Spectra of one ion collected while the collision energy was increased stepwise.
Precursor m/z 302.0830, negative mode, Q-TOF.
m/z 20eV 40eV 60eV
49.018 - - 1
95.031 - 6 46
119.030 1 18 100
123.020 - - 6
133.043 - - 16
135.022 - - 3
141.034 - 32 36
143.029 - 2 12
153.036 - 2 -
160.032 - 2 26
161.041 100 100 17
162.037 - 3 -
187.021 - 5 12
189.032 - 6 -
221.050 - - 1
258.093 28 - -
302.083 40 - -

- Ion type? [M-H]-
- Assign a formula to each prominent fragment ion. 258.093 C15H13FNO2-, 161.041 C10H6FO-, 143.029 C10H4F-, 141.034 C10H5O-, 95.031 C6H4F-
- Based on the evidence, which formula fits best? C16H14FNO4
- Which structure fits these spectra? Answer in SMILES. O=C(NC(C(=O)O)C1CC1)c1ccc(-c2ccc(F)cc2)o1
